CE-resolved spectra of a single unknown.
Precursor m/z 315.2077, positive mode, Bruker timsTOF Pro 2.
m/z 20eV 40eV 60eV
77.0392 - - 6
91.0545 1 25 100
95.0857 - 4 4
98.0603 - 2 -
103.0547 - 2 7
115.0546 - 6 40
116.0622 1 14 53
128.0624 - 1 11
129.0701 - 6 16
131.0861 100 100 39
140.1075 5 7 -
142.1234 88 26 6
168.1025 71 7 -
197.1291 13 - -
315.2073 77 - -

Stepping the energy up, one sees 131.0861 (C10H11+) lose its lead to 91.0545 (C7H7+).
1. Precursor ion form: [M+H]+
2. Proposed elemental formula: C19H26N2O2
3. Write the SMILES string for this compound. O=C(NCc1ccc(C2CC2)cc1)N1CCC(C2CCOC2)C1
